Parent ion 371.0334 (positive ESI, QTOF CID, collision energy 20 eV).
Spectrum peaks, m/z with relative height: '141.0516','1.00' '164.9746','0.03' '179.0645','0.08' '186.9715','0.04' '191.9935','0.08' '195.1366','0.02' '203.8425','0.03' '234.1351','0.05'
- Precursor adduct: [M+H]+
- Possible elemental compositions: C15H12F2N2O3S2 (+1.0 ppm), C10H21ClFO5PS2 (+5.6 ppm), C9H17ClFO10P (+7.9 ppm), C14H6N6O7 (-9.9 ppm); 194 CHNOPSFCl formulas within 10 ppm
- Formula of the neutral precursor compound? C15H12F2N2O3S2
- RDB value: 10
- List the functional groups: sulfone, benzene ring, thiophene, aryl fluoride
- Propose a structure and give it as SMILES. CC(c1ccc(F)c(F)c1)S(=O)(=O)Cc1noc(-c2ccsc2)n1
